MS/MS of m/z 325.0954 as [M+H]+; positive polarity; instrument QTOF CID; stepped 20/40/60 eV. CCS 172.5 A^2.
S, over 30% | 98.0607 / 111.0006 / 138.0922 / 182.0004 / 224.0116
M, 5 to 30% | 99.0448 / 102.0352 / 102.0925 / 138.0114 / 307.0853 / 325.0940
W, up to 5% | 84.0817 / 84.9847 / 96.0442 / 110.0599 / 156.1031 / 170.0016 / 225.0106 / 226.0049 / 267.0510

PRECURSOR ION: C15H18ClN2O4+
FRAGMENTS: 224.0116 C10H7ClNO3+; 182.0004 C8H5ClNO2+; 138.0922 C8H12NO+
FORMULA: C15H17ClN2O4
RDBE: 8
SMILES: O=C(CCn1c(=O)oc2cc(Cl)ccc21)N(CCO)C1CC1
